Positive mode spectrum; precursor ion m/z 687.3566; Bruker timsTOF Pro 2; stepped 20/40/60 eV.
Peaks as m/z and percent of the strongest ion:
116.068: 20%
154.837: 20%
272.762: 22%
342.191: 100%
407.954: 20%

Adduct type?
[2M+Na]+
Predicted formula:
C17H24N4O3
Which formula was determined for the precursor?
C34H48N8NaO6+
